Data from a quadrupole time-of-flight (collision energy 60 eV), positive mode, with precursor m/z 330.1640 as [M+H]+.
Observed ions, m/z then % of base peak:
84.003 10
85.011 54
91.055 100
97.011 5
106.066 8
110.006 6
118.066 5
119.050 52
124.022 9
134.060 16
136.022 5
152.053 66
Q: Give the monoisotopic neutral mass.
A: 329.1562
Q: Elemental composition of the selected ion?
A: C18H24N3OS+
Q: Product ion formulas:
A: 152.053 C8H10NS+; 134.060 C8H8NO+; 124.022 C6H6NS+; 119.050 C8H7O+; 110.006 C5H4NS+; 106.066 C7H8N+; 97.011 C5H5S+; 91.055 C7H7+
Q: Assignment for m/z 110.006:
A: C5H4NS+
Q: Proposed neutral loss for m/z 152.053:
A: C10H14N2O
Q: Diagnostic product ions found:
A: 91.055 = benzyl/tropylium
Q: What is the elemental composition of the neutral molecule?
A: C18H23N3OS
Q: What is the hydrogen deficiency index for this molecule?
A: 9
Q: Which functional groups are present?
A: amide; tertiary amine; benzene ring; thiazole
Q: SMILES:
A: n1c(C(C)NC(=O)c2cccc(CN(C)C)c2)csc1C1CC1
